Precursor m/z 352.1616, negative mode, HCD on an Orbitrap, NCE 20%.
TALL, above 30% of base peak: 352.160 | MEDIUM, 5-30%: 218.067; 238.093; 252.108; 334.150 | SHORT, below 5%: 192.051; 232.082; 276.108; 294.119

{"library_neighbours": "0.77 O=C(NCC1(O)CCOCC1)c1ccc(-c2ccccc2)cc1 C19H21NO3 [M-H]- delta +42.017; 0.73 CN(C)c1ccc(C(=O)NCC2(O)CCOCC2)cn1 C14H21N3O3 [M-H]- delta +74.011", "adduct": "[M-H]-", "candidate_formulas": "C16H30ClFNO2P (+0.6 ppm), C14H27NO9 (+0.8 ppm), C15H23N5O5 (-3.0 ppm), C15H29ClFN3OS (-4.3 ppm), C11H24F5N5S (+4.6 ppm); 21 CHNOPSFCl formulas within 5 ppm", "formula": "C15H23N5O5", "smiles": "O=c1[nH]c(=O)c2c(nc(NCC(C)O)n2CC(O)COCC=C)n1C", "name": "7-(3-(allyloxy)-2-hydroxypropyl)-8-((2-hydroxypropyl)amino)-3-methyl-1H-purine-2,6(3H,7H)-dione"}
